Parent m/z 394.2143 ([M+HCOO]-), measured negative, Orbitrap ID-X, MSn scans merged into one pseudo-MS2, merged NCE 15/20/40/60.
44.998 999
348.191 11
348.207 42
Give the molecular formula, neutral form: C22H27N3O
Which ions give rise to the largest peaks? 348.207 C22H26N3O-
Molecular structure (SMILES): CC(NC(=O)CC1CC2CCC(C1)N2)c1ccc(-c2ccncc2)cc1
